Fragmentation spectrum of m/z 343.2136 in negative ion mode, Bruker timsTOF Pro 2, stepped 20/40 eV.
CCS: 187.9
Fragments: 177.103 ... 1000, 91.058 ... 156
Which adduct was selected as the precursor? [M-H]-
Formulas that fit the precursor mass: C19H28N4O2 (-1.0 ppm), C14H29ClN8 (+1.5 ppm), C17H33N2O3P (-5.8 ppm), C15H24N10 (+6.8 ppm); 22 CHNOPSFCl formulas within 10 ppm
Deduce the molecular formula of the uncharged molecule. C19H28N4O2
Fragmentation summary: 177.103 C10H13N2O-
Interpret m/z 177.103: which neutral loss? C9H14N2O
Which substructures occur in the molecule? amide; tertiary amine; urea; benzene ring; piperidine
Structure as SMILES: O=C(Cc1ccccc1)NCCNC(=O)NC1CCN(C2CC2)CC1
